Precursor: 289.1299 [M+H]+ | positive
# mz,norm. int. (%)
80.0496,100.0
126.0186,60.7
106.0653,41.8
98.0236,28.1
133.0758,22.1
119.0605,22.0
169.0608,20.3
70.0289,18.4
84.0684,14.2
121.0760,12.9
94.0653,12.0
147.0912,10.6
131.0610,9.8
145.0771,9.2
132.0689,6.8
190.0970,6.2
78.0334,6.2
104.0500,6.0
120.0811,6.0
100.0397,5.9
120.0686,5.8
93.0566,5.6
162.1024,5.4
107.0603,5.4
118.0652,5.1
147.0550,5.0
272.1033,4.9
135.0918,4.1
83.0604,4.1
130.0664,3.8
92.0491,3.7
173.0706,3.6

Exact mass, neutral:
288.1222
What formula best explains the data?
C14H16N4O3
Formula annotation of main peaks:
133.0758 C8H9N2+; 126.0186 C5H4NO3+; 106.0653 C7H8N+; 98.0236 C4H4NO2+; 80.0496 C5H6N+
Which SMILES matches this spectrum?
COc1cc(C(=O)N2CCNC(c3cccnc3)C2)on1
Instrument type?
Bruker timsTOF Pro 2
Which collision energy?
40 eV
CCS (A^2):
168.2
